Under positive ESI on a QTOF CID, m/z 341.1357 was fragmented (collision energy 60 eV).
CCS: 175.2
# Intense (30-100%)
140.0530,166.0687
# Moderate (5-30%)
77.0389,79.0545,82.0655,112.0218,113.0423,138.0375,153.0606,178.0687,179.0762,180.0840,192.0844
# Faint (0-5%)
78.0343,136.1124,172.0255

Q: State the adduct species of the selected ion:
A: [M+H]+
Q: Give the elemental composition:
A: C16H24N2O2S2
Q: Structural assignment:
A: C=C(C)CS(=O)(=O)N1CCC(c2nc3c(s2)CCCC3)CC1
